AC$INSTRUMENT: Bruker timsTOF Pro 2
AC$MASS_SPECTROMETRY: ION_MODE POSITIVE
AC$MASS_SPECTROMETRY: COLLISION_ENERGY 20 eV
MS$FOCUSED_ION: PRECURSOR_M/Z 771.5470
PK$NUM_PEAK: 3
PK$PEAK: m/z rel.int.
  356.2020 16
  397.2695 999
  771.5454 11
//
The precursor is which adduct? [2M+Na]+. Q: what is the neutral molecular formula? C20H34N6O.
